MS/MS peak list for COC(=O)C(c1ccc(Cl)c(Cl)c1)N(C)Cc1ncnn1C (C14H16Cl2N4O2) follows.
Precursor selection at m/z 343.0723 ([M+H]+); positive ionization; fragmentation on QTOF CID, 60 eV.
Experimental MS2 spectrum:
strong: 188.987; 172.956; 125.016
medium: 166.990; 158.977; 91.055; 89.039
weak: 182.013; 145.969; 99.000; 96.056
Collision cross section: 174.8
